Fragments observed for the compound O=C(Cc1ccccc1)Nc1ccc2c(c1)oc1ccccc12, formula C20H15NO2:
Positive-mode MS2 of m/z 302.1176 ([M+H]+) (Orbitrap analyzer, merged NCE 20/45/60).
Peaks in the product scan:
major (30-100%): m/z 302.1177, 184.0756, 91.0540, 156.0806
minor (0-5%): m/z 183.0678, 166.0652, 129.0697
